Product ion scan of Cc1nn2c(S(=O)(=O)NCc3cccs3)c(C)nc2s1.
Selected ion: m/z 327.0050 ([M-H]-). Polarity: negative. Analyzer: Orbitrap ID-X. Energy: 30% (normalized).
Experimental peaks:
DOMINANT at m/z 175.9836.
INTERMEDIATE at m/z 63.9618,64.9697,327.0039.
